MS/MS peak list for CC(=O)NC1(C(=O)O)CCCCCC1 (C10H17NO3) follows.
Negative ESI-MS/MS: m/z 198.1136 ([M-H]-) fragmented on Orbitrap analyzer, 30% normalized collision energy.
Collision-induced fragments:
198.1134 13 C10H16NO3-
156.1027 100 C8H14NO2-
154.1235 15 C9H16NO-
58.0294 10 C2H4NO-
